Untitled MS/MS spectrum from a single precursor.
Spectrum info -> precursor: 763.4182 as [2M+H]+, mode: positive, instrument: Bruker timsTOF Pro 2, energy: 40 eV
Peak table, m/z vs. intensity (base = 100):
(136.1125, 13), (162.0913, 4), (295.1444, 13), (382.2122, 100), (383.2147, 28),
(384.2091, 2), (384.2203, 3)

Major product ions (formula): 382.2122 C22H28N3O3+; 295.1444 C18H19N2O2+; 162.0913 C10H12NO+; 136.1125 C9H14N+. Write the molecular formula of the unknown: C22H27N3O3. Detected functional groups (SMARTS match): amide; benzene ring; morpholine. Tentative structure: Cc1c(NC(=O)c2cc(C)n(C3CC3)c2C)cccc1C(=O)N1CCOCC1.
